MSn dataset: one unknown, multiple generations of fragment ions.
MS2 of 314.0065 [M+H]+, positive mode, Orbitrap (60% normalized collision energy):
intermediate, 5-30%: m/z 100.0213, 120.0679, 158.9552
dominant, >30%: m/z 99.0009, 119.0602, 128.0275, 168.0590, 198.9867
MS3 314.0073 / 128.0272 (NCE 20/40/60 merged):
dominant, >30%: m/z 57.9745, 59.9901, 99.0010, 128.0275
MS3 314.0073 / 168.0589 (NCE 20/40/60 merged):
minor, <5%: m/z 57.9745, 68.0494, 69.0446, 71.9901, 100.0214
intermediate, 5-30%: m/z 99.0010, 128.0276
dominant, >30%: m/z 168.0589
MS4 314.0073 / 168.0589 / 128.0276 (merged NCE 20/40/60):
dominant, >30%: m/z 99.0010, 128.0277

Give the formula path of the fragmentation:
C10H13BrN5S+, minus C6H7BrN2 gives C4H6N3S+
C10H13BrN5S+, minus C3H3BrN2 gives C7H10N3S+, minus C3H4 gives C4H6N3S+
Question: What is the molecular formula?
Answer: C10H12BrN5S
Question: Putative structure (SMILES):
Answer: Cc1nnc(N2CC(Cn3cc(Br)cn3)C2)s1
Question: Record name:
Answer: 2-{3-[(4-bromo-1H-pyrazol-1-yl)methyl]azetidin-1-yl}-5-methyl-1,3,4-thiadiazole
